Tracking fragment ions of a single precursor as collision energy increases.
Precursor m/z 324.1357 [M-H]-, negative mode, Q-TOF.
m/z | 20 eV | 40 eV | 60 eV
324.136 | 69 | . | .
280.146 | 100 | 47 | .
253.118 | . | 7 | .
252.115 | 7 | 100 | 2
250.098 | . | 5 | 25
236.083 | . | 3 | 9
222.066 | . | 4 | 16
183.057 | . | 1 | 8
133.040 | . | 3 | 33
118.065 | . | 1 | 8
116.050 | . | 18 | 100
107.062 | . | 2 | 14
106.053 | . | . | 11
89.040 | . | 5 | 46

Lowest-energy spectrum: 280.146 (C17H18N3O-) on top. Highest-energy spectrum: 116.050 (C8H6N-) on top.
- Assign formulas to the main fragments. 280.146 C17H18N3O-, 252.115 C15H14N3O-, 250.098 C15H12N3O-, 222.066 C13H8N3O-, 133.040 C7H5N2O-, 116.050 C8H6N-, 107.062 C6H7N2-, 106.053 C6H6N2-
- What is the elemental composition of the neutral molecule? C18H19N3O3
- Structure, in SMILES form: O=C(O)c1ccc2c(c1)CN(C(=O)c1cn(CC)nc1C1CC1)C2
